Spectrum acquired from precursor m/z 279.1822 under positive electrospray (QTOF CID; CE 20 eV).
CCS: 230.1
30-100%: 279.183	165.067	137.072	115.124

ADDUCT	[M+H]+
FORMULA	C14H22N4O2
FRAGMENTS	165.067 C8H9N2O2+, 137.072 C7H9N2O+, 115.124 C6H15N2+
GROUPS	amide, tertiary amine, piperazine, pyrimidine
SMILES	Cc1nc(C)c(CC(=O)N2CCN(C)CC2C)c(=O)[nH]1
